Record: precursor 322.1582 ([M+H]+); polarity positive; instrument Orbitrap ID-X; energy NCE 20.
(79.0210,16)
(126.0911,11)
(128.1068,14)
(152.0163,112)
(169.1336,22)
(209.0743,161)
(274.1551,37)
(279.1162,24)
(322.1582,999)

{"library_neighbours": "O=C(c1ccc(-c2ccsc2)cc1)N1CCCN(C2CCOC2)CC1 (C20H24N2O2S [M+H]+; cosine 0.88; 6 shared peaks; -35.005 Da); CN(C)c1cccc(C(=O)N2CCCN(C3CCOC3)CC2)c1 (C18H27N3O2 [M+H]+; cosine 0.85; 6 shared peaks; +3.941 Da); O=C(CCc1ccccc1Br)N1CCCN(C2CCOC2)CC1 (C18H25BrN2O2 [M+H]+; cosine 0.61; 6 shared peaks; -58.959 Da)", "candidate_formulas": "C16H23N3O2S (-0.5 ppm), C11H24ClN7S (+2.1 ppm), C18H24ClNO2 (+4.3 ppm); 16 CHNOPSFCl formulas within 5 ppm", "formula": "C16H23N3O2S", "fragments": "274.1551 C15H20N3O2+; 209.0743 C10H13N2OS+; 152.0163 C7H6NOS+", "groups": "amide; tertiary amine; thioether; pyridine", "smiles": "CSc1ncccc1C(=O)N1CCCN(C2CCOC2)CC1"}
